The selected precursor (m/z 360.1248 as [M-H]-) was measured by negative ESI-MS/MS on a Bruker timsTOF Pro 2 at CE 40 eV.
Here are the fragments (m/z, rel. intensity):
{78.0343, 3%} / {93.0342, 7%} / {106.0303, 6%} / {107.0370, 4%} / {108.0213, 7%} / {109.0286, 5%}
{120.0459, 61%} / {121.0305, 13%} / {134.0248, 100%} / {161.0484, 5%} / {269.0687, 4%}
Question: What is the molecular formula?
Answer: C22H19NO4
Question: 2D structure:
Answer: O=C(Nc1ccc(OCc2ccccc2)cc1)C1COc2ccccc2O1
Question: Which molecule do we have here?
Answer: N-[4-(benzyloxy)phenyl]-2,3-dihydro-1,4-benzodioxine-2-carboxamide
